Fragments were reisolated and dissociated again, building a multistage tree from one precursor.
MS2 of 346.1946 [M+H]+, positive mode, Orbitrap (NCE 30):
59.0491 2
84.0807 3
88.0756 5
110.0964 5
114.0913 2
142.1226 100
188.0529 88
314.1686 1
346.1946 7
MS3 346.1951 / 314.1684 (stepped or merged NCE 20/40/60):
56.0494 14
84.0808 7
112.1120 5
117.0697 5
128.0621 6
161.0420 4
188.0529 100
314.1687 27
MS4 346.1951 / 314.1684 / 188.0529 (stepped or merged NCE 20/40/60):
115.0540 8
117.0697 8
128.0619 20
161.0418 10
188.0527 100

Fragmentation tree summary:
C19H28N3OS+, minus CH4O gives C18H24N3S+, minus C7H14N2 gives C11H10NS+
1. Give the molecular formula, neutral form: C19H27N3OS
2. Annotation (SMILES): COCCN1CCC(NCc2ccc(-c3scnc3C)cc2)CC1
